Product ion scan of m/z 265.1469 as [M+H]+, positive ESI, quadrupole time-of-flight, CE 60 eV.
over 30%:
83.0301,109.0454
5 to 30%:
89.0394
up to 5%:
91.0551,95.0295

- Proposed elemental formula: C13H17FN4O
- Identify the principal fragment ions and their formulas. 109.0454 C7H6F+, 83.0301 C5H4F+
- Are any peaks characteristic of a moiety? 109.0454 = fluorobenzyl
- Putative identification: N-[(5-fluoro-2-methoxyphenyl)methyl]-5-(propan-2-yl)-4H-1,2,4-triazol-3-amine
- Identify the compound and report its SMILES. COc1ccc(F)cc1CNc1nnc(C(C)C)[nH]1
